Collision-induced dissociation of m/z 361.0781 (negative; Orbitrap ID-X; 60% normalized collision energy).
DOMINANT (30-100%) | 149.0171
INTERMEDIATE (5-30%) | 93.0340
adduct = [M+Cl]-
neutral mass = 326.1089
candidate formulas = C18H18N2O2S (-0.6 ppm), C9H20FN6O2PS (-1.0 ppm), C10H20ClFN6OS (-1.5 ppm), C11H15FN8OS (+4.1 ppm); 32 CHNOPSFCl formulas within 5 ppm
formula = C18H18N2O2S
smiles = O=C(O)CCn1c(SCCc2ccccc2)nc2ccccc21
name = 3-(2-[(2-Phenylethyl)thio]-1H-benzimidazol-1-yl)propanoic acid
